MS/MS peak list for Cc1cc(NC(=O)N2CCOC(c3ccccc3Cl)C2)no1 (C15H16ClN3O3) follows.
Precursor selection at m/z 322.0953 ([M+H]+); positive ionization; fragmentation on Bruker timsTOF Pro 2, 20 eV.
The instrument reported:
[99.0558 / 34, 125.0349 / 161, 168.0772 / 171, 180.0581 / 120, 198.0683 / 1000, 224.0478 / 281, 322.0958 / 408]
CCS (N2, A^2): 171.3
